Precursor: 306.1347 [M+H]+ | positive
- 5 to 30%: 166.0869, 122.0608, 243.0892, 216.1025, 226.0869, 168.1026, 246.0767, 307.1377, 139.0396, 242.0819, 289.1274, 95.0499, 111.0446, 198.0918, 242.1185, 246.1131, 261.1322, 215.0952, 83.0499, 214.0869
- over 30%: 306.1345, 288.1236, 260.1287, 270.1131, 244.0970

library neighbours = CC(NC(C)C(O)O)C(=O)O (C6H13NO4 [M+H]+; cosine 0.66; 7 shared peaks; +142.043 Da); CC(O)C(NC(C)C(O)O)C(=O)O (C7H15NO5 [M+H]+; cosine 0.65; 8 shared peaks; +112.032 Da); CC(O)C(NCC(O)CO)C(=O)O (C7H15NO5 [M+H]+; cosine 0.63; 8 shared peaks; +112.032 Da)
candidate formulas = C17H23NS2 (+0.8 ppm), C8H21ClFN5O4 (+2.7 ppm), C16H19NO5 (+3.6 ppm), C12H21FN3O3P (-9.9 ppm); 30 CHNOPSFCl formulas within 10 ppm
formula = C16H19NO5
fragments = 288.1236 C16H18NO4+, 270.1131 C16H16NO3+, 260.1287 C15H18NO3+, 244.0970 C14H14NO3+, 166.0869 C9H12NO2+
groups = carboxylic acid, amide, alcohol, benzene ring
smiles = Cc1cc(NC(=O)C23CC(C(=O)O)(C2)C3)ccc1OCCO
instrument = Bruker timsTOF Pro 2
collision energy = 20 eV
